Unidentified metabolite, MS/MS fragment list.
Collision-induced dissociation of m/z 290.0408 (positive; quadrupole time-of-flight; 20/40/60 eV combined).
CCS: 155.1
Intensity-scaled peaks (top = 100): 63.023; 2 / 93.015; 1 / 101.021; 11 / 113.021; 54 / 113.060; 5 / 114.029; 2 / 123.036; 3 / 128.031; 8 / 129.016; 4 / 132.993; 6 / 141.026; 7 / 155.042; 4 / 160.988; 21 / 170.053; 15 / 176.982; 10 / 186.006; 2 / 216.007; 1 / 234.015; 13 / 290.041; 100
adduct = [M+H]+
neutral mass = 289.0333
precursor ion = C10H10F2N3O3S+
fragments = 234.015 C7H6F2N3O2S+, 176.982 C6H3F2O2S+, 160.988 C6H3F2OS+, 113.021 C6H3F2+
formula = C10H9F2N3O3S
rdbe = 7
groups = aniline nitrogen; sulfonamide; benzene ring; aryl fluoride
smiles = CCc1nc(NS(=O)(=O)c2cc(F)ccc2F)no1
